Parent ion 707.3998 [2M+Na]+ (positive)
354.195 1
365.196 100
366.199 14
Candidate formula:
C19H26N4O2
Instrument:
Bruker timsTOF Pro 2
Which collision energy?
40 eV
Collision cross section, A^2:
262.8
